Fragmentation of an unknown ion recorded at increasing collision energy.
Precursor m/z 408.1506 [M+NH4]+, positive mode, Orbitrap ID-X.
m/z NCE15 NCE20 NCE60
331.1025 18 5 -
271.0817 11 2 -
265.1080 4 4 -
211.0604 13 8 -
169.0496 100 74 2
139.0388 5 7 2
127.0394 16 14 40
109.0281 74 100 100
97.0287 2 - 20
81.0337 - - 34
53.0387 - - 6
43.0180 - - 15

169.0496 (C8H9O4+) dominates at low energy and 109.0281 (C6H5O2+) at high energy.
Question: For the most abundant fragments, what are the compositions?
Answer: 331.1025 C14H19O9+, 271.0817 C12H15O7+, 211.0604 C10H11O5+, 169.0496 C8H9O4+, 127.0394 C6H7O3+, 109.0281 C6H5O2+, 97.0287 C5H5O2+, 81.0337 C5H5O+
Question: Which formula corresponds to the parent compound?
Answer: C16H22O11
Question: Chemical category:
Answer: Carboxylic acids and derivatives
Question: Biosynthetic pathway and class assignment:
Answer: Carbohydrates / Saccharides / Disaccharides
Question: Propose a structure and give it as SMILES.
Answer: CC(=O)OCC1OC(OC(C)=O)C(OC(C)=O)C(OC(C)=O)C1OC(C)=O
Question: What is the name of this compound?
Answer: beta-D-Glucose pentaacetate
